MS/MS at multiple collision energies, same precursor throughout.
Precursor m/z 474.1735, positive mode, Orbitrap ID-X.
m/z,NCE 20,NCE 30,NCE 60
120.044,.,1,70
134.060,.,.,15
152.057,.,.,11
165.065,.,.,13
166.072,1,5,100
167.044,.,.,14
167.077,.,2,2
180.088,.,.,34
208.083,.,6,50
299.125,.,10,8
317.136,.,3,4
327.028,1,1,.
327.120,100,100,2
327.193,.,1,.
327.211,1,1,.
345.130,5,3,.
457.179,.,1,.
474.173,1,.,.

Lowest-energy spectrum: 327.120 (C15H15N6O3+) on top. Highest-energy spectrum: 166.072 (C6H8N5O+) on top.
1. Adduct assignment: [M+H]+
2. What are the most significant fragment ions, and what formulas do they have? 327.120 C15H15N6O3+, 208.083 C8H10N5O2+, 180.088 C7H10N5O+, 167.044 C5H5N5O2+, 166.072 C6H8N5O+, 165.065 C6H7N5O+, 152.057 C5H6N5O+, 134.060 C8H8NO+
3. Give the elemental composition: C20H23N7O7
4. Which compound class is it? Organoheterocyclic compounds > Pteridines and derivatives > Pterins and derivatives
5. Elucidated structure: N(C(=O)c1ccc(NCC2CNc3[nH]c(N)nc(=O)c3N2C=O)cc1)C(CCC(=O)O)C(=O)O
6. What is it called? Calcium levofolinate
